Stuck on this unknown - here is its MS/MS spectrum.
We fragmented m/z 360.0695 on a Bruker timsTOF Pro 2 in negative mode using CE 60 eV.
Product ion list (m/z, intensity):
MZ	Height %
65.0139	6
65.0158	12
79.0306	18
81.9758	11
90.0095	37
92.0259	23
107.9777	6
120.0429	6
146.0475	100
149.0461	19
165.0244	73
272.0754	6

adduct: [M-H]-
neutral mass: 361.0764
fragments: 165.0244 C6H5N4S-, 81.9758 C3NS-
formula: C16H16ClN5OS
smiles: CC(Sc1ncnc2c1cnn2C)C(=O)NCc1ccc(Cl)cc1
